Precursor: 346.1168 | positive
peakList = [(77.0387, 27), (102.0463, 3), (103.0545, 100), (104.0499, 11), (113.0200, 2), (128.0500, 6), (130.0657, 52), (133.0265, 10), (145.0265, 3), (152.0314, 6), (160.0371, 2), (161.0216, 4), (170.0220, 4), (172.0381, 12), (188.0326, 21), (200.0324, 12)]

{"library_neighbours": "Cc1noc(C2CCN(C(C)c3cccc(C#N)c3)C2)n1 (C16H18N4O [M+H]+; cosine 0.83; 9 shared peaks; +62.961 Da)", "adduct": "[M+H]+", "candidate_formulas": "C15H15F4N3O2 (-1.5 ppm), C18H14F3N3O (+1.8 ppm), C7H16F5N5O5 (+6.8 ppm), C11H19F3N3O4P (+8.7 ppm); 73 CHNOPSFCl formulas within 10 ppm", "formula": "C18H14F3N3O", "diagnostic_ions": "77.0387 = phenyl", "groups": "secondary amine, nitrile, benzene ring, trifluoromethyl", "smiles": "c12cc(C(F)(F)F)ccc1oc(CNC(C)c1ccc(C#N)cc1)n2", "instrument": "Bruker timsTOF Pro 2", "collision_energy": "60 eV", "ccs": "186.8"}
